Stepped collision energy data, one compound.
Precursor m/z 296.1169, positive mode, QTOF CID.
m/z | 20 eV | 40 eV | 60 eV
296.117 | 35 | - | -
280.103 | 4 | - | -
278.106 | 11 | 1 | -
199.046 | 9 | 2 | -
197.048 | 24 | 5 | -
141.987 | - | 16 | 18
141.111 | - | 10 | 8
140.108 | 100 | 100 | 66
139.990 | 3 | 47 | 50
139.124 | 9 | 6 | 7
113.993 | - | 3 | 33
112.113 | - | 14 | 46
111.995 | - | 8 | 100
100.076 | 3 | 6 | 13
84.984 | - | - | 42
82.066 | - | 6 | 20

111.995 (C5H3ClN+) becomes the base peak at high energy, while 140.108 (C8H14NO+) holds that role at low energy.
What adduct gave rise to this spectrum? [M+H]+
MS2 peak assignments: 278.106 C14H17ClN3O+, 197.048 C9H10ClN2O+, 140.108 C8H14NO+, 139.990 C6H3ClNO+, 112.113 C7H14N+, 111.995 C5H3ClN+, 100.076 C5H10NO+, 82.066 C5H8N+
Elemental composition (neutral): C14H18ClN3O2
What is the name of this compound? 3-chloro-N-[2-(2-oxopiperidin-1-yl)propyl]pyridine-4-carboxamide
Inferred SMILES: CC(CNC(=O)c1ccncc1Cl)N1CCCCC1=O
